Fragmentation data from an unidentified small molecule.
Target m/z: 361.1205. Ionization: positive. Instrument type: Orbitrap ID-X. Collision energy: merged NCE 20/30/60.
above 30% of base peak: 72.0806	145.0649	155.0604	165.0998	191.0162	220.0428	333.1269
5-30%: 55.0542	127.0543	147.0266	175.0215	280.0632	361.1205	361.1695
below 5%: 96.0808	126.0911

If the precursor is [M+H-H2O]+, then M = 361.1205 + 17.0033 = 378.1238 Da.
67 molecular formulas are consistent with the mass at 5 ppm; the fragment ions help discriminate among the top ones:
C12H23N6O4PS -0.3 ppm, 84%
C19H15FN6O2 -0.7 ppm, 88%
C10H17F2N10O2P -1.0 ppm, 88%
C11H19FN8O4S +1.0 ppm, 84%
C18H22N2O5S -3.1 ppm, 99%
Under C18H22N2O5S, m/z 175.0215 reads as C10H7OS+; under C19H15FN6O2 it has no valid formula.
Chosen: C18H22N2O5S. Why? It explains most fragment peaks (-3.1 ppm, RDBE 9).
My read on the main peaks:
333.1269 C17H21N2O3S+, loss of carbon monoxide (CO)
220.0428 C11H10NO2S+, loss of C7H11NO2
191.0162 C10H7O2S+, loss of C8H14N2O2
175.0215 C10H7OS+, loss of C8H14N2O3
147.0266 C9H7S+, loss of C9H14N2O4
127.0543 C10H7+, loss of C8H14N2O4S
96.0808 C6H10N+, loss of C12H11NO4S
72.0806 C4H10N+, loss of C14H11NO4S
55.0542 C4H7+, loss of C14H14N2O4S
Structural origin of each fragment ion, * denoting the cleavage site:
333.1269 *C(C)(C)CNC(=O)CCNS(=O)(=O)c1ccc2ccccc2c1
220.0428 *CNS(=O)(=O)c1ccc2ccccc2c1
191.0162 *S(=O)(=O)c1ccc2ccccc2c1
127.0543 *c1ccc2ccccc2c1
Verdict: 2,2-dimethyl-3-[3-(naphthalene-2-sulfonamido)propanamido]propanoic acid, formula C18H22N2O5S, SMILES CC(C)(CNC(=O)CCNS(=O)(=O)c1ccc2ccccc2c1)C(=O)O.
Closely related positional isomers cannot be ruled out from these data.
